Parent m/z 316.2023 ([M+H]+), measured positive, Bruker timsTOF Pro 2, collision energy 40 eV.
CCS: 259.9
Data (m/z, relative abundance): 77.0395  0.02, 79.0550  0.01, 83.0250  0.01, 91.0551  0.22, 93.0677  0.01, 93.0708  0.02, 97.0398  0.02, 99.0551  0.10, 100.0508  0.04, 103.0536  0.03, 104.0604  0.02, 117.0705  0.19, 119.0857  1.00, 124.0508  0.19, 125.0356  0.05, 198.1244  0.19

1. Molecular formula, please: C18H25N3O2
2. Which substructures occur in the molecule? amide; benzene ring
3. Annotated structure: c1(C(C)N(CC(C)C)C(=O)Cc2nnc(C)o2)ccccc1C
4. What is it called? 2-(5-methyl-1,3,4-oxadiazol-2-yl)-N-[1-(2-methylphenyl)ethyl]-N-(2-methylpropyl)acetamide
